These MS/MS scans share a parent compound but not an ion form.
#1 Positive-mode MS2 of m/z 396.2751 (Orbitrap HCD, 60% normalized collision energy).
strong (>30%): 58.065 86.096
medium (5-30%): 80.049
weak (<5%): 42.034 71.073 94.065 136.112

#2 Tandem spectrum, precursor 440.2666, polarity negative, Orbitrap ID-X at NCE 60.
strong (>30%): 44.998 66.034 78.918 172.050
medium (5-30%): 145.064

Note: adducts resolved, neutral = 395.2678 from 396.2751 as [M+H]+, 395.2684 from 440.2666 as [M+HCOO]-.
Which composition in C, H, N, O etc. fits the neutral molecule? C23H33N5O. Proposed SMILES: Cc1nc2cc(NC(=O)C(CC(C)C)n3cccc3)ccc2n1CCCN(C)C.
